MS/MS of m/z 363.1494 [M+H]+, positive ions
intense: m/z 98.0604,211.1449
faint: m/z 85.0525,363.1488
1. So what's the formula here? C17H22N4O3S
2. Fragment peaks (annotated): 211.1449 C11H19N2O2+; 98.0604 C5H8NO+
3. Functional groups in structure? amide; tertiary amine; morpholine; thiophene
4. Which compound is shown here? N-(cyclobutylmethyl)-2-{3-[3-(thiophen-2-yl)-1,2,4-oxadiazol-5-yl]morpholin-4-yl}acetamide
5. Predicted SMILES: C1(CNC(=O)CN2CCOCC2c2nc(-c3cccs3)no2)CCC1
6. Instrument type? Bruker timsTOF Pro 2
7. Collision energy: stepped 20/40/60 eV
8. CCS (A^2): 188.1
